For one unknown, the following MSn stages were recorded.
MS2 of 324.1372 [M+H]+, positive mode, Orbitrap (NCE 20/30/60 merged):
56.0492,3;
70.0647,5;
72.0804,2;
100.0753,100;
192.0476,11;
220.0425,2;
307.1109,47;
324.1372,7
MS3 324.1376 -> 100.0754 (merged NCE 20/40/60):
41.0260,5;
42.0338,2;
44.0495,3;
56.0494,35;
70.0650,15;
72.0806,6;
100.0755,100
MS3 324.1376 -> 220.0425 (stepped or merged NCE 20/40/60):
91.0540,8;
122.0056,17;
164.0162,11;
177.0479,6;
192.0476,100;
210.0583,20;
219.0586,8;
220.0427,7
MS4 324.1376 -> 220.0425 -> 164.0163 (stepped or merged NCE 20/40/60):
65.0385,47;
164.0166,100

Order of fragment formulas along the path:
C15H22N3O3S+ -(C10H12N2O2S)-> C5H10NO+
C15H22N3O3S+ -(C4H12N2O)-> C11H10NO2S+ -(C3H4O)-> C8H6NOS+
1. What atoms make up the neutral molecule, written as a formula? C15H21N3O3S
2. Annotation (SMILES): NC(=O)c1c(NC(=O)CN2CCOCC2)sc2c1CCCC2
